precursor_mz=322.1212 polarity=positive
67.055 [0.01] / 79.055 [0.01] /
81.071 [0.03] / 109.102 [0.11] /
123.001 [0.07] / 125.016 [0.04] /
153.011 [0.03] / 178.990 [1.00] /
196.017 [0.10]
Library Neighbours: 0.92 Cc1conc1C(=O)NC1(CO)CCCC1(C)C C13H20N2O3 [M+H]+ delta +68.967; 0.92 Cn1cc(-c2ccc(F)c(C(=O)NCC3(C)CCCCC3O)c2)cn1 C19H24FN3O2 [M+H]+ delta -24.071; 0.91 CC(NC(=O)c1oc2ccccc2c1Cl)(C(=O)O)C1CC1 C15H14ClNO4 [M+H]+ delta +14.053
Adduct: [M+H]+
Neutral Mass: 321.1132
Candidate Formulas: C17H20ClNO3 (+2.3 ppm), C11H21ClN5O2P (+5.6 ppm), C10H16F5N3O3 (+8.5 ppm), C9H21F2N3O5S (-9.6 ppm); 49 CHNOPSFCl formulas within 10 ppm
Formula: C17H20ClNO3
Smiles: C(NC(=O)c1cc2cc(Cl)ccc2o1)C1CCCC(CO)C1
Instrument: Bruker timsTOF Pro 2
Collision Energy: 40 eV
Ccs: 177.7
